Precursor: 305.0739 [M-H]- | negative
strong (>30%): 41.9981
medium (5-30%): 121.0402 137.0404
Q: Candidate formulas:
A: C15H12F2N2O3 (-1.4 ppm), C10H13ClF2N6O (+1.4 ppm), C7H14ClF3N6O2 (-2.3 ppm), C10H15FN4O4S (+4.5 ppm), C18H14N2OS (-4.9 ppm); 34 CHNOPSFCl formulas within 5 ppm
Q: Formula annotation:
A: C15H12F2N2O3
Q: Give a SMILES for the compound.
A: O=C(O)CC(NC(=O)c1ccncc1)c1ccc(F)cc1F
Q: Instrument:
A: Orbitrap ID-X
Q: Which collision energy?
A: NCE 60
